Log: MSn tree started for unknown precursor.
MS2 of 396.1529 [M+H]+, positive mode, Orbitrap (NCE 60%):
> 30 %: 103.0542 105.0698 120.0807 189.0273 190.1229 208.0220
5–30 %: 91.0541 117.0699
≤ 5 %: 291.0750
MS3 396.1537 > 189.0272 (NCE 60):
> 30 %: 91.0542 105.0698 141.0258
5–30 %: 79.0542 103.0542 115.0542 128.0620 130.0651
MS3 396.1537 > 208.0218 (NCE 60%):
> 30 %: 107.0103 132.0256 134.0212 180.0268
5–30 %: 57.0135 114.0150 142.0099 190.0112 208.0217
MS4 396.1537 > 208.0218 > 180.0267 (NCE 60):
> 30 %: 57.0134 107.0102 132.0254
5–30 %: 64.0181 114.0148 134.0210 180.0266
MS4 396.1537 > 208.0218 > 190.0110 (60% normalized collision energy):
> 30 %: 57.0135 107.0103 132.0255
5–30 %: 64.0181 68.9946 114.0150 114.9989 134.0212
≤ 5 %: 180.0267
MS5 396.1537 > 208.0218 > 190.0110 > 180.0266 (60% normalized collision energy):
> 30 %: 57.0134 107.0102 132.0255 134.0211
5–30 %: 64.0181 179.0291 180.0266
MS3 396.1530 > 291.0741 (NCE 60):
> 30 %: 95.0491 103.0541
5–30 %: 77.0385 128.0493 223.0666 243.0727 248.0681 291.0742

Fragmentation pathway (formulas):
C19H21F3N3O3+ -(C12H17NO2)-> C7H4F3N2O+
C19H21F3N3O3+ -(C4H11NO2)-> C15H10F3N2O+
{"formula": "C19H20F3N3O3", "smiles": "O=C(NC(CN1CCOCC1)c1ccccc1)c1cc(C(F)(F)F)c[nH]c1=O"}
